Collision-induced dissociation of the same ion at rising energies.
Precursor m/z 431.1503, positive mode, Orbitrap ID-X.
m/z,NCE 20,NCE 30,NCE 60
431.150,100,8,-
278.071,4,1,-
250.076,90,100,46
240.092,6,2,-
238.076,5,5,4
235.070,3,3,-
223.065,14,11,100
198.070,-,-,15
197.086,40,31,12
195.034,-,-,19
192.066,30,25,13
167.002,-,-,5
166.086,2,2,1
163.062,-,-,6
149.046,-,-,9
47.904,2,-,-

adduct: [M+H]+
formula: C19H22N6O4S
name: N-(3,4-DIMETHOXYPHENYL)-2-[3-OXO-7-(THIOMORPHOLIN-4-YL)-2H,3H-[1,2,4]TRIAZOLO[4,3-A]PYRIMIDIN-2-YL]ACETAMIDE
smiles: C1CSCCN1c1ccn2c(=O)n(CC(=O)Nc3ccc(OC)c(OC)c3)nc2n1
